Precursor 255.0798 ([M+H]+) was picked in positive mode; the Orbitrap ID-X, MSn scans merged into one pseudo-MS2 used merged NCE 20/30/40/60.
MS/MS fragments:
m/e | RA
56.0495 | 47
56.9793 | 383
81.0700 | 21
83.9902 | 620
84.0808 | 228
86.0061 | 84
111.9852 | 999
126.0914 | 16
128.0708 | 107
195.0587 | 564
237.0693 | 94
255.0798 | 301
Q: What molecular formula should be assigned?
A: C11H14N2O3S
Q: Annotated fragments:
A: 195.0587 C9H11N2OS+, 128.0708 C6H10NO2+, 111.9852 C4H2NOS+, 84.0808 C5H10N+, 83.9902 C3H2NS+
Q: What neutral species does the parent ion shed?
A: C2H4O2 (acetic acid) to 195.0587
Q: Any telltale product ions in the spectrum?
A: 84.0808 = tetrahydropyridinium (piperidine type)
Q: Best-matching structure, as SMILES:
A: O=C(O)CC1CCCCN1C(=O)c1cncs1
